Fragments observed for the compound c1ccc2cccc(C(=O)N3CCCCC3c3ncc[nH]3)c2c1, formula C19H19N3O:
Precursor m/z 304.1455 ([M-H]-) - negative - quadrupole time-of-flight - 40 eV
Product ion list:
strong (>30%): 133.077 [C8H9N2-] 127.055 [C10H7-] 117.046 [C7H5N2-]
medium (5-30%): 170.061 [C11H8NO-] 131.061 [C8H7N2-] 121.077 [C7H9N2-] 106.054 [C6H6N2-] 80.039 [C4H4N2-]
CCS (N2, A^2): 174.2
